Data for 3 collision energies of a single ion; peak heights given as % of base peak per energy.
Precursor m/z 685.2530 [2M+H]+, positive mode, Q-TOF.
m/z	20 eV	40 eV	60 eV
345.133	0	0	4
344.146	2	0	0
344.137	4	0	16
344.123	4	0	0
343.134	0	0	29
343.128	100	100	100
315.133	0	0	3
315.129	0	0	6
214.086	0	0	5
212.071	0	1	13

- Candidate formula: C18H18N2O5
- Identify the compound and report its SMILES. C1C(C(=O)O)OCCN1C(=O)c1cncc(-c2ccc(OC)cc2)c1
- Which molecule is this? 4-[5-(4-methoxyphenyl)pyridine-3-carbonyl]morpholine-2-carboxylic acid
